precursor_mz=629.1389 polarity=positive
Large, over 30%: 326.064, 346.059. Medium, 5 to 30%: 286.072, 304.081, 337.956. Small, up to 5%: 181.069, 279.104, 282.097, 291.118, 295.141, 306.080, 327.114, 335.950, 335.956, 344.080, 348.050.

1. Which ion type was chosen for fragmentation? [2M+Na]+
2. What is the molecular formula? C13H15F2NO3S
3. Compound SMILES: O=S(=O)(C1CC1)N1CC(O)CC1c1cc(F)ccc1F
4. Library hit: 1-(cyclopropanesulfonyl)-5-(2,5-difluorophenyl)pyrrolidin-3-ol
5. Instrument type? Bruker timsTOF Pro 2
6. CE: 20/40/60 eV combined
7. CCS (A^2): 226.2
